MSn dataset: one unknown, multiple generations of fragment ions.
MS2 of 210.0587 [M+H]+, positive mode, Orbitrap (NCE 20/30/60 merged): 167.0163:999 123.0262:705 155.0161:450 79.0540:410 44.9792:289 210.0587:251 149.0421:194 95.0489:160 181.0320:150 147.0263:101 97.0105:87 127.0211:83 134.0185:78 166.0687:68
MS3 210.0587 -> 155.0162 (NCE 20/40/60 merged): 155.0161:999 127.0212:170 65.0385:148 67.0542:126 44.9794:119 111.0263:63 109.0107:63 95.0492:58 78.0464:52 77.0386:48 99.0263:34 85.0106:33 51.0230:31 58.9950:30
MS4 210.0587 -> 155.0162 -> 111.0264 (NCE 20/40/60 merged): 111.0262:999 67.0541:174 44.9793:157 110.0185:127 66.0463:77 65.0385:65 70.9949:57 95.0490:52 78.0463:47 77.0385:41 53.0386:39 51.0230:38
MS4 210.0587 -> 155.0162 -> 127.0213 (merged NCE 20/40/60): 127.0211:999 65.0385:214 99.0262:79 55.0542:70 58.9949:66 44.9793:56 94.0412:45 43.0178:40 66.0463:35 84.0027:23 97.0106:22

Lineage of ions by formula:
C10H12NO2S+ -(C3H5N)-> C7H7O2S+ -(CO2)-> C6H7S+
C10H12NO2S+ -(C3H5N)-> C7H7O2S+ -(CO)-> C6H7OS+
1. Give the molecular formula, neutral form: C10H11NO2S
2. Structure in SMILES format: O=C(O)c1cc2c(s1)CN(C1CC1)C2
